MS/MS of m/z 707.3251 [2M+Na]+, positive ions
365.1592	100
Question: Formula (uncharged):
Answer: C18H22N4O3
Question: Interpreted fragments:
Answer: 365.1592 C18H22N4NaO3+
Question: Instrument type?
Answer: Bruker timsTOF Pro 2
Question: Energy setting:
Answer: 40 eV
Question: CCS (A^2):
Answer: 263.3
